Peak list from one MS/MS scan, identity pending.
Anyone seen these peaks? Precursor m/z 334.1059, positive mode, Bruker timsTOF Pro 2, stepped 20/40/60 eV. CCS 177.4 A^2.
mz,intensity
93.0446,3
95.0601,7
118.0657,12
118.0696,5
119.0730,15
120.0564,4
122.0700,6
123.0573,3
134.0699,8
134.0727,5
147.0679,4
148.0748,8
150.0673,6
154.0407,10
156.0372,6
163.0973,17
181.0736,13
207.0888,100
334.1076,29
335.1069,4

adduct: [M+H]+
neutral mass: 333.0993
precursor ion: C15H17ClN5O2+
fragments: 163.0973 C8H11N4+; 119.0730 C8H9N+; 118.0657 C8H8N+
formula: C15H16ClN5O2
rdbe: 10
groups: aniline nitrogen, benzene ring, imidazole, pyrimidine, aryl chloride
smiles: n1(C)c(=O)c2c(ncn2CCNc2ccc(Cl)cc2)n(C)c1=O
